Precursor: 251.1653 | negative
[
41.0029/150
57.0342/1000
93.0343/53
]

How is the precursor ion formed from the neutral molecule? [M-H]-. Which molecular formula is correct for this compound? C15H24O3. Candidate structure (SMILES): C(CC(=O)O)C(C=CC(=C)CCC(C)=O)C(C)C. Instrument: Orbitrap ID-X. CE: 60% (normalized).
